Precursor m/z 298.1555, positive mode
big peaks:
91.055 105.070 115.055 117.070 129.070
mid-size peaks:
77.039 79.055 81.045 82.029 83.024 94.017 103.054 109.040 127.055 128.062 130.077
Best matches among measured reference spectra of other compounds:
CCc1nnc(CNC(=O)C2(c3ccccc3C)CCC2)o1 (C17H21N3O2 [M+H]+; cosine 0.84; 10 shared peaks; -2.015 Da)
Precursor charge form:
[M+H]+
Which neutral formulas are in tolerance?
C8H21FN7O2P (+1.3 ppm), C12H22F3N3S (-1.4 ppm), C17H19N3O2 (+1.7 ppm), C13H25ClFNO3 (-8.3 ppm); 23 CHNOPSFCl formulas within 10 ppm
Suggest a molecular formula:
C17H19N3O2
Can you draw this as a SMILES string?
CCC1c2ccccc2CCN1C(=O)c1ccc(OC)nn1
Which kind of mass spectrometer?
Bruker timsTOF Pro 2
Which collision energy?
60 eV
CCS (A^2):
170.3
